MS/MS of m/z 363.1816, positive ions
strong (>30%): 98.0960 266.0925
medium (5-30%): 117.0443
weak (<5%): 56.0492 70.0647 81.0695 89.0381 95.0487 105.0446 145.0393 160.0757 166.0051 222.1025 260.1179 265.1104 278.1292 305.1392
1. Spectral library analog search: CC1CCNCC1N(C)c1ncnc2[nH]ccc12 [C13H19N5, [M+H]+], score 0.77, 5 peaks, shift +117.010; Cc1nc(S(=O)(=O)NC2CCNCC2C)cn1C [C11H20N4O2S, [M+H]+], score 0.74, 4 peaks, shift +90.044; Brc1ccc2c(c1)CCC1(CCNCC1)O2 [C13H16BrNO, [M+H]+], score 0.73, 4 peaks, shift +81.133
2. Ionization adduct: [M+H]+
3. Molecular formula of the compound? C21H22N4O2
4. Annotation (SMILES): CC1CN(C(=O)c2nc(-c3ccccc3)n(-c3ccccc3)n2)CC(C)O1
5. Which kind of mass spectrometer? Orbitrap ID-X
6. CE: NCE 45%
